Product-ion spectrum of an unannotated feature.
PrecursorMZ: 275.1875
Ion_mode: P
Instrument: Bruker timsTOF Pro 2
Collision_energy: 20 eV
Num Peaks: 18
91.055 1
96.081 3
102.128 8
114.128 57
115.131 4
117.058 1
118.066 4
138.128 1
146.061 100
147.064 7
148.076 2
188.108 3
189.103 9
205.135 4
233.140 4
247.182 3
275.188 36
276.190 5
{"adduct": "[M+H]+", "neutral_losses": "C3H6 (propene) to 233.140", "formula": "C15H22N4O", "smiles": "CC(C)N(Cc1cn(-c2ccc(O)cc2)nn1)C(C)C"}
